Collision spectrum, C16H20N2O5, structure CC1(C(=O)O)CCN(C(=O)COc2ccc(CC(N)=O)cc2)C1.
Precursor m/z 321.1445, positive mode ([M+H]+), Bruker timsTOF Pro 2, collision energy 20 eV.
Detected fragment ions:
<msms>
<Peak Mz="130.0864" h="35"/>
<Peak Mz="142.0873" h="54"/>
<Peak Mz="164.0717" h="20"/>
<Peak Mz="170.0810" h="255"/>
<Peak Mz="230.1192" h="31"/>
<Peak Mz="247.1447" h="95"/>
<Peak Mz="258.1130" h="26"/>
<Peak Mz="275.1399" h="350"/>
<Peak Mz="276.1239" h="999"/>
<Peak Mz="304.1182" h="570"/>
<Peak Mz="321.1451" h="892"/>
</msms>
